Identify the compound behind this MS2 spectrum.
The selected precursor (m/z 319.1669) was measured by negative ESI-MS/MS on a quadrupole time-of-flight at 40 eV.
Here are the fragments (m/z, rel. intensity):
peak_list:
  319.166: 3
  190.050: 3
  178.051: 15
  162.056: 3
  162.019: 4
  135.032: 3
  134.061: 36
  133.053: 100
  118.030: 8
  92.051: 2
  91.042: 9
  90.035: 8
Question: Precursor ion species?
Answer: [M-H]-
Question: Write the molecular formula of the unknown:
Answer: C17H24N2O4
Question: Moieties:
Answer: ester, amide, benzene ring
Question: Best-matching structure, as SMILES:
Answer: CC(=O)Nc1cccc(C(=O)OCC(=O)N(C(C)C)C(C)C)c1
Question: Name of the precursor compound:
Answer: [bis(propan-2-yl)carbamoyl]methyl 3-acetamidobenzoate
